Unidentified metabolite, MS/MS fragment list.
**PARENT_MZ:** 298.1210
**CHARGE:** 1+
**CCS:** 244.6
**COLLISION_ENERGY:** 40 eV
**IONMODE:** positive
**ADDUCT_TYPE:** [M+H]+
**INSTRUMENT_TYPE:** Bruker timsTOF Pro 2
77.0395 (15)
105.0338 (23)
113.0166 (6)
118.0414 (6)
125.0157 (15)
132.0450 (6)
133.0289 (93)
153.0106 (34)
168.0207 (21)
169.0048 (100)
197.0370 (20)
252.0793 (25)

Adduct [M+H]+ -> M = 298.1210 - 1.0073 = 297.1137 Da
31 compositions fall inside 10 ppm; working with C15H20ClNO3 (+1.9 ppm; RDBE 6).
Diagnostic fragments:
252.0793 C13H15ClNO2+, loss of ethanol (C2H6O)
197.0370 C10H10ClO2+, loss of C5H11NO
169.0048 C8H6ClO2+, loss of C7H15NO
168.0207 C8H7ClNO+, loss of C7H14O2
153.0106 C8H6ClO+, loss of C7H15NO2
133.0289 C8H5O2+, loss of C7H16ClNO
125.0157 C7H6Cl+, loss of C8H15NO3; chlorobenzyl
105.0338 C7H5O+, loss of C8H16ClNO2; benzoyl
77.0395 C6H5+, loss of C9H16ClNO3; phenyl
Give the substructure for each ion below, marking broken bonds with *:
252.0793 *C(=O)c1cc(CNC(=O)C(C)(C)C)ccc1Cl
197.0370 *Cc1ccc(Cl)c(C(=O)OCC)c1
153.0106 *Cc1ccc(Cl)c(C(*)=O)c1
125.0157 *Cc1ccc(Cl)c(*)c1
The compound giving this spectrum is ethyl 2-chloro-5-[(2,2-dimethylpropanamido)methyl]benzoate, C15H20ClNO3, SMILES C(=O)(OCC)c1cc(CNC(=O)C(C)(C)C)ccc1Cl.
